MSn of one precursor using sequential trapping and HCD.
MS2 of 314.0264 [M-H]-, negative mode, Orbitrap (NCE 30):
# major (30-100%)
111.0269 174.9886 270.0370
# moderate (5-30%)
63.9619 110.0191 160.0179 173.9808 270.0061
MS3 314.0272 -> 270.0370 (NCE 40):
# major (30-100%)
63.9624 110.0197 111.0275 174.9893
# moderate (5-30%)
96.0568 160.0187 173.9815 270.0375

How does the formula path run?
C11H12N3O4S2- -(CO2)-> C10H12N3O2S2-
1. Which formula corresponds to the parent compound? C11H13N3O4S2
2. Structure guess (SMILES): Cc1cc(S(=O)(=O)Nc2cnn(CC(=O)O)c2)c(C)s1
